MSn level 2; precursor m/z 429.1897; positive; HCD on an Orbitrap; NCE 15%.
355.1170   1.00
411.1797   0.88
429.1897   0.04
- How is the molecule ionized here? [M+H]+
- Formulas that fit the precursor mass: C17H33FN2O5S2 (+2.2 ppm), C24H28O7 (-2.5 ppm), C15H30FN4O7P (-2.8 ppm), C18H26F2N6O2S (+4.3 ppm), C18H34Cl2N2O5 (-4.8 ppm); 78 CHNOPSFCl formulas within 5 ppm
- Give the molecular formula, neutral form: C24H28O7
- Fragmentation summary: 411.1797 C24H27O6+; 355.1170 C20H19O6+
- Class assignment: Organoheterocyclic compounds / Benzopyrans
- Biosynthetic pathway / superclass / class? Shikimates and Phenylpropanoids; Xanthones; Plant xanthones
- Can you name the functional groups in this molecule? phenol; alcohol; methoxy; benzene ring; prenyl
- SMILES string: COc1c(O)cc2oc3cc(O)c(CCC(C)(C)O)c(O)c3c(=O)c2c1CC=C(C)C
- Common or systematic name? Cratoxylone
